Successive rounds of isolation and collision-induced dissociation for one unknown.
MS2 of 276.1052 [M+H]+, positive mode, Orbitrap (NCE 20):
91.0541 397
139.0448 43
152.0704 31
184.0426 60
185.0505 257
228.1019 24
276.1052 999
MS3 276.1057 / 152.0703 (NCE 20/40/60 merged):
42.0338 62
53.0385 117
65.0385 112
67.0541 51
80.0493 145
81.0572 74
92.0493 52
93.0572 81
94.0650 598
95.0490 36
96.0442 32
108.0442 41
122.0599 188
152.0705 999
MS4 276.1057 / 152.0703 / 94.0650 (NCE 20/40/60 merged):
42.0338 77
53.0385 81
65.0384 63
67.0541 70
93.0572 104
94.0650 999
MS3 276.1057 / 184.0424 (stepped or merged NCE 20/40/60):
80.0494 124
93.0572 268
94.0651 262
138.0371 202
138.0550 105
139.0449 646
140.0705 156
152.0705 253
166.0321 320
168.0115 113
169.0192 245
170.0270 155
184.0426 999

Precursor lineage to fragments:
C15H18NO2S+, minus C7H8S gives C8H10NO2+, minus C2H2O2 gives C6H8N+
C15H18NO2S+, minus C7H8 gives C8H10NO2S+
formula	C15H17NO2S
smiles	COc1cc(C)nc(OC)c1SCc1ccccc1
